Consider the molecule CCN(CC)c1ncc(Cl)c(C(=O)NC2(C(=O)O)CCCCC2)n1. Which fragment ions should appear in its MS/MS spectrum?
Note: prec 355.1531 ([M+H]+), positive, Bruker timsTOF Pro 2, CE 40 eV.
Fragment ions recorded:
- 79.0546 [32]
- 81.0700 [155]
- 98.0970 [45]
- 124.0769 [32]
- 128.0018 [190]
- 156.0330 [137]
- 184.0643 [999]
- 211.0710 [80]
- 229.0857 [51]
- 273.1712 [31]
- 281.1529 [151]
- 291.1376 [111]
- 309.1472 [133]
